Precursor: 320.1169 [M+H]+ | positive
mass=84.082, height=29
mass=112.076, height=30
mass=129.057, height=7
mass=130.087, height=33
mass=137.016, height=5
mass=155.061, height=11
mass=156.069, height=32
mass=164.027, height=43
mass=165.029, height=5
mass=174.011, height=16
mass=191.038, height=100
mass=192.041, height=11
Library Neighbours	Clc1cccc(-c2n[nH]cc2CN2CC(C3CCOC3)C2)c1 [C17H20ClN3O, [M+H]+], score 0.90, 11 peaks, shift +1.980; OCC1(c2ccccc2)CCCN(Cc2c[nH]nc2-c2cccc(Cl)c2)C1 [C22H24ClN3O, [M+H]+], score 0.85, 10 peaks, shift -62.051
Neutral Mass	319.1088
Candidate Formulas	C16H18ClN3O2 (+2.7 ppm), C11H18FN5O3S (-5.7 ppm), C11H24ClFNO4P (-6.0 ppm); 55 CHNOPSFCl formulas within 10 ppm
Formula	C16H18ClN3O2
Groups	carboxylic acid, tertiary amine, benzene ring, pyrrolidine, pyrazole, aryl chloride
Smiles	CC1(C(=O)O)CCN(Cc2c[nH]nc2-c2cccc(Cl)c2)C1
Instrument	Bruker timsTOF Pro 2
Collision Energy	40 eV
Ccs	172.5
